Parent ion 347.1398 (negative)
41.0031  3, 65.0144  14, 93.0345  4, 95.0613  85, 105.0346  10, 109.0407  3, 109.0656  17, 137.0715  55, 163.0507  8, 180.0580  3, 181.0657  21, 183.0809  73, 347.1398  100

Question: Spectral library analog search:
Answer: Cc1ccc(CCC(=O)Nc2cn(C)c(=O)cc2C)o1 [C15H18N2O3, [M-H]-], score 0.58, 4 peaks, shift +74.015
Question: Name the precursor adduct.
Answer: [M-H]-
Question: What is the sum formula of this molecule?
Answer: C21H20N2O3
Question: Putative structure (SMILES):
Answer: C(O)(C(=O)NN=C(C)c1ccc(C)o1)(c1ccccc1)c1ccccc1
Question: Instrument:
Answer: Orbitrap ID-X, MSn scans merged into one pseudo-MS2
Question: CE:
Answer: NCE 20/30/40/45/60 merged
